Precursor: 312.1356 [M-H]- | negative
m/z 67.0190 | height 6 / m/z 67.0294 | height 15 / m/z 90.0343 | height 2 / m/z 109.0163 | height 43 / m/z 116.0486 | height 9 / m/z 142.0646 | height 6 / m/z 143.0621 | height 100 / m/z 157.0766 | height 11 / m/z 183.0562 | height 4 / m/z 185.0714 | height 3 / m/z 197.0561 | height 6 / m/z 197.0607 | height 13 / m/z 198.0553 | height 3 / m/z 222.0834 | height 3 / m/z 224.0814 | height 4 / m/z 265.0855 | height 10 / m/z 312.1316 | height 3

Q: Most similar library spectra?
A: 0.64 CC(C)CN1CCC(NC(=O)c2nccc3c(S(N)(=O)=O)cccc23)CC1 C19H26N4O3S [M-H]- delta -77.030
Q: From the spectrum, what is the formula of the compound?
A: C17H19N3O3
Q: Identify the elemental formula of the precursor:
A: C17H18N3O3-
Q: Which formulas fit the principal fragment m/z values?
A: 143.0621 C9H7N2-, 109.0163 C5H3NO2-, 67.0294 C3H3N2-
Q: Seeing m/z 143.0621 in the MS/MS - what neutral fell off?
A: C8H11NO3
Q: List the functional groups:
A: ester, amide, methoxy, benzene ring, pyrazole
Q: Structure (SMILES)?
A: COC(=O)C1CC1C(=O)NC(C)c1cccc(-n2cccn2)c1
Q: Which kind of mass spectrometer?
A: Bruker timsTOF Pro 2
Q: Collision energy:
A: 40 eV
Q: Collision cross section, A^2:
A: 181.7
